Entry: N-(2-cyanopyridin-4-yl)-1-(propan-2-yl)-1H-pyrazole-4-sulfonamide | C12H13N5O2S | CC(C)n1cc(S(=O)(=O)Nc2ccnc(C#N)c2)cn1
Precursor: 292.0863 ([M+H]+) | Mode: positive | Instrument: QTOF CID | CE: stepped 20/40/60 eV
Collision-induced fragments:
292.0870/100%|250.0401/4%|182.0028/13%|173.0389/60%|130.9917/83%|120.0566/3%|118.0405/5%|111.0925/8%|83.0249/6%
